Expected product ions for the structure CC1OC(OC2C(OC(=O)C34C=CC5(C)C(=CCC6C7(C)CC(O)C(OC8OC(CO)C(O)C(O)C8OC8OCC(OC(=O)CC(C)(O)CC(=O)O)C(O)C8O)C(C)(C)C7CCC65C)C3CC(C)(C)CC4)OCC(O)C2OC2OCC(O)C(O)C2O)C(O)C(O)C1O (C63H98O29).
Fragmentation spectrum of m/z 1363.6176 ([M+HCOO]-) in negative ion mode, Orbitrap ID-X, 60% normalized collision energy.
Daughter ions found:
mz,intensity,formula
487.3421,100,
71.0132,97,C3H3O2-
85.0288,82,C4H5O2-
131.0341,72,C5H7O4-
113.0236,66,C5H5O3-
101.0238,58,C4H5O3-
89.0238,53,C3H5O3-
125.0236,42,C6H5O3-
87.0082,39,C3H3O3-
439.3209,37,
73.0288,27,C3H5O2-
59.0133,25,C2H3O2-
191.0556,21,C7H11O6-
